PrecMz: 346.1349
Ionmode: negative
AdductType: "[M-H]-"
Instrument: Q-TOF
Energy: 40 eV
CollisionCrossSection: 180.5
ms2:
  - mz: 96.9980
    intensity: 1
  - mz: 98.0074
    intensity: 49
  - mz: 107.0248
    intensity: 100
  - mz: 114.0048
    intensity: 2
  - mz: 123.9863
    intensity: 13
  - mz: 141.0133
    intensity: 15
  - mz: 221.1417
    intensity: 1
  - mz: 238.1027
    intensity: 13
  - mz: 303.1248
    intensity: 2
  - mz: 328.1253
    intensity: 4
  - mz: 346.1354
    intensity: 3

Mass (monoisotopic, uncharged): 347.1416
Give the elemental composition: C16H21N5O2S
Main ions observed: 328.1253 C16H18N5OS-; 238.1027 C11H16N3OS-; 141.0133 C5H5N2OS-; 123.9863 C5H2NOS-; 98.0074 C4H4NS-
Which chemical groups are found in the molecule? amide, tertiary amine, piperidine, thiophene, pyrazole
What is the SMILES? Cn1cc(C2CCN(CC(=O)Nc3sccc3C(N)=O)CC2)cn1
